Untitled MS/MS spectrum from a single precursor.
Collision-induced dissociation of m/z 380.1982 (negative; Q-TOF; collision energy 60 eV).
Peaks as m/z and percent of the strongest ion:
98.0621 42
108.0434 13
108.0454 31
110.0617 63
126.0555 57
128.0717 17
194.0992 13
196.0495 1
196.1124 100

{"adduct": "[M-H]-", "formula": "C22H27N3O3", "smiles": "Cc1ccc2nc3c(c(C(=O)NCC4(C(N)=O)CCOCC4)c2c1)CCCC3"}
